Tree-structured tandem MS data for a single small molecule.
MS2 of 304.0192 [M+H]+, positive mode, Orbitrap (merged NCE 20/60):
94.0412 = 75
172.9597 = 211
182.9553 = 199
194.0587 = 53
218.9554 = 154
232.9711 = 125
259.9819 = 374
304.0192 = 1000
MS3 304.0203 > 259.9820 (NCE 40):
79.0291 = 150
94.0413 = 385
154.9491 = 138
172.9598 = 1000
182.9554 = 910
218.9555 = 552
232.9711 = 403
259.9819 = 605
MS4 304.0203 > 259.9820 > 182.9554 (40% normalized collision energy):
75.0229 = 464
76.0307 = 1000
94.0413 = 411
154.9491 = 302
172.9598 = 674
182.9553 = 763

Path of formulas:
C12H11BrN5+ -(CH4N2)-> C11H7BrN3+
formula	C12H10BrN5
smiles	CNc1ncnc2c1cnn2-c1cccc(Br)c1
